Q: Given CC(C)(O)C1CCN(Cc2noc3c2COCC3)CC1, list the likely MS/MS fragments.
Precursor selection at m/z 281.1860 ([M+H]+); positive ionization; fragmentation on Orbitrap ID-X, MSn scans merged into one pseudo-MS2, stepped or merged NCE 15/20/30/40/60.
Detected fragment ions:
281.186; 100.0 "C15H25N2O3+" / 263.175; 66.9 "C15H23N2O2+" / 138.128; 62.8 "C9H16N+" / 156.138; 19.4 "C9H18NO+" / 44.049; 15.4 "C2H6N+" / 70.065; 11.9 "C4H8N+" / 67.054; 8.9 "C5H7+" / 95.085; 8.6 "C7H11+"
